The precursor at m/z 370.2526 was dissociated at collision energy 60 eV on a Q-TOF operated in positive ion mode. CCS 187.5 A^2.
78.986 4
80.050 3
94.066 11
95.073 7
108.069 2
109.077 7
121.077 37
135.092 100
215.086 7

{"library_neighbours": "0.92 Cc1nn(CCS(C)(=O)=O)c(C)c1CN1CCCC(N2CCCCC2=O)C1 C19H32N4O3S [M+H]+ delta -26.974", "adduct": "[M+H]+", "candidate_formulas": "C19H35N3O2S (+0.9 ppm), C21H36ClNO2 (+5.1 ppm), C12H32FN9OS (+5.1 ppm); 27 CHNOPSFCl formulas within 10 ppm", "formula": "C19H35N3O2S", "precursor_ion": "C19H36N3O2S+", "fragments": "135.092 C8H11N2+, 121.077 C7H9N2+, 109.077 C6H9N2+, 95.073 C6H9N+, 94.066 C6H8N+, 78.986 CH3O2S+", "smiles": "Cc1nn(CCS(C)(=O)=O)c(C)c1CN1CCCC(C(C)(C)C)CC1"}
